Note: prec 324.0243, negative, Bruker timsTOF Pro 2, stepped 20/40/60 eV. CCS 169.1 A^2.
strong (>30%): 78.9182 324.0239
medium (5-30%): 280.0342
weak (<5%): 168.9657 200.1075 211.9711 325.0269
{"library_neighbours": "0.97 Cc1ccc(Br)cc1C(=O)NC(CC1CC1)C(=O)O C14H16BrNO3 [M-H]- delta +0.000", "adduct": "[M-H]-", "neutral_mass": "325.0314", "formula": "C14H16BrNO3", "neutral_losses": "CO2 (carbon dioxide) to 280.0342", "diagnostic_ions": "78.9182 = bromide", "rdbe": "7", "groups": "carboxylic acid, amide, benzene ring, aryl bromide", "smiles": "Cc1c(Br)cccc1C(=O)NC(C)(C(=O)O)C1CC1"}
